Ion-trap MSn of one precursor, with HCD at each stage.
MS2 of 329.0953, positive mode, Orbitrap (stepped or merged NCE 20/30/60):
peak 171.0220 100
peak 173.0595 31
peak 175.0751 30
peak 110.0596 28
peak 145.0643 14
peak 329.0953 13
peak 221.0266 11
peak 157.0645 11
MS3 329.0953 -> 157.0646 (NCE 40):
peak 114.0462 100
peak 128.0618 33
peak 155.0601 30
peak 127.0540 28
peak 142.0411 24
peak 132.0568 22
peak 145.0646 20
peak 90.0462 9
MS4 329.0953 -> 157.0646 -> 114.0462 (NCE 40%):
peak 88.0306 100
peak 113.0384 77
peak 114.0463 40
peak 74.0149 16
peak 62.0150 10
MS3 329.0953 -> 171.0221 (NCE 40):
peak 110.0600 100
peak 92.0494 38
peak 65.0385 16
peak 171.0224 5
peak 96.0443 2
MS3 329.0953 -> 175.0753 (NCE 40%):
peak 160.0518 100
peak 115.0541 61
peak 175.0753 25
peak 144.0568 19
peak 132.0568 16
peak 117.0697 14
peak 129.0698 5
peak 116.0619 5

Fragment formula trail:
C17H17N2O3S+ -(C6H8N2O2S)-> C11H9O+ -(C2H3O)-> C9H6+
C17H17N2O3S+ -(C11H10O)-> C6H7N2O2S+
adduct: [M+H]+
formula: C17H16N2O3S
smiles: COc1ccc(S(=O)(=O)NCc2ccccn2)c2ccccc12
